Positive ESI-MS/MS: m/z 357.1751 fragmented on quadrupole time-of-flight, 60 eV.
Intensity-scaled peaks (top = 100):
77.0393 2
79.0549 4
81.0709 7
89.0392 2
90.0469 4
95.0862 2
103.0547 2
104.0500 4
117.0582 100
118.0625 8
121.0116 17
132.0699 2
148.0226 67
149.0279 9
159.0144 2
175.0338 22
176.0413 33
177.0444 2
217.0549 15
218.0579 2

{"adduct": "[M+H]+", "formula": "C19H24N4OS", "smiles": "OCCC1(CNc2nn3cc(-c4ccccc4)nc3s2)CCCCC1"}
